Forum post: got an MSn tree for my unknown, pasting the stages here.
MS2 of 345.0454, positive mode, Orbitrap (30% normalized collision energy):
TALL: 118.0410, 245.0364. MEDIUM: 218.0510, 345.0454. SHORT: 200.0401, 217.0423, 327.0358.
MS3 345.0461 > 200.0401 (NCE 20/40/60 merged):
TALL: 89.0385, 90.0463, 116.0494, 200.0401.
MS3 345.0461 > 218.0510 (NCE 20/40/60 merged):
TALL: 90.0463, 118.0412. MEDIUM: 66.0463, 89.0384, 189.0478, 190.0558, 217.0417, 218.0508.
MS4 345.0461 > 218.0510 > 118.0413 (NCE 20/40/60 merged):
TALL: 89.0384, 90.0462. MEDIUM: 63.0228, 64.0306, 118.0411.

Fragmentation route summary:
C17H14ClN2O2S+ -(C6H6ClO2)-> C11H8N2S+
C17H14ClN2O2S+ -(C6H4ClO)-> C11H10N2OS+ -(C3H4N2S)-> C8H6O+
{"adduct": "[M+H]+", "formula": "C17H13ClN2O2S", "smiles": "O=C(Nc1nccs1)c1ccc(COc2ccc(Cl)cc2)cc1"}
